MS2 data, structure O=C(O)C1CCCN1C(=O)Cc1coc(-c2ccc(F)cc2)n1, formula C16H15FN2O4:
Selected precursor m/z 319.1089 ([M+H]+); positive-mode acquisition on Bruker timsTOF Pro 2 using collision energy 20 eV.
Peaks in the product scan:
319.109:999[C16H16FN2O4+] 301.098:25[C16H14FN2O3+] 273.104:623[C15H14FN2O2+] 222.057:80 204.046:49[C11H7FNO2+] 176.051:92[C10H7FNO+] 116.071:248[C5H10NO2+] 70.066:140[C4H8N+]
